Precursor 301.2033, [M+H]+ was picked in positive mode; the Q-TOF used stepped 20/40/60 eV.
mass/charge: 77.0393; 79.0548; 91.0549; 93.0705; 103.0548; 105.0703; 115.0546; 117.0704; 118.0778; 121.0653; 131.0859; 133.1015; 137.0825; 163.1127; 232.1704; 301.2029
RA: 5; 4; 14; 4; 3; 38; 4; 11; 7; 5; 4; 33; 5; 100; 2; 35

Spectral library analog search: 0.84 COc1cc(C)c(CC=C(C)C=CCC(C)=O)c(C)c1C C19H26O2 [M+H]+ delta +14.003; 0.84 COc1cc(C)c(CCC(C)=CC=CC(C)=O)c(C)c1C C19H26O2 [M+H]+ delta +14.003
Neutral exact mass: 300.1950
Candidate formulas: C15H29N2O2P (-2.1 ppm), C17H24N4O (+3.4 ppm), C16H28O5 (+7.8 ppm); 11 CHNOPSFCl formulas within 10 ppm
Molecular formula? C17H24N4O
Substructure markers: 91.0549 = benzyl/tropylium, 77.0393 = phenyl
Elucidated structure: N1(Cc2cc(C(C)C)ccc2OC)CCCC1c1ncn[nH]1
